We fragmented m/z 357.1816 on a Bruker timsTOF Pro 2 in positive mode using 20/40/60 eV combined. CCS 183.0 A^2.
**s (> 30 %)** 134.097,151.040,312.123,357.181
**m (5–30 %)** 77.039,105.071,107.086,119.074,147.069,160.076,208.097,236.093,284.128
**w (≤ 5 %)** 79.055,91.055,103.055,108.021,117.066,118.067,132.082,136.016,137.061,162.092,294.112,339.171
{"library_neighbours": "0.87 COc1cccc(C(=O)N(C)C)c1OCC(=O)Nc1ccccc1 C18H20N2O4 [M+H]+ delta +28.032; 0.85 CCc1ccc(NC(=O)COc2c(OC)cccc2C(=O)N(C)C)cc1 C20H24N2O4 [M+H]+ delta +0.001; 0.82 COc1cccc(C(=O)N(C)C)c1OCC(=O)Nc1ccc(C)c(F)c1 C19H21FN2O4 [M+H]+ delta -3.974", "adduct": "[M+H]+", "candidate_formulas": "C20H24N2O4 (+2.0 ppm), C10H25FN8O3S (-3.1 ppm), C14H26F2N2O6 (-4.4 ppm); 58 CHNOPSFCl formulas within 10 ppm", "formula": "C20H24N2O4", "fragments": "312.123 C18H18NO4+, 284.128 C17H18NO3+, 208.097 C11H14NO3+, 151.040 C8H7O3+, 134.097 C9H12N+", "smiles": "COc1cccc(C(=O)N(C)C)c1OCC(=O)Nc1cccc(C)c1C", "name": "2-{[(2,3-dimethylphenyl)carbamoyl]methoxy}-3-methoxy-N,N-dimethylbenzamide"}
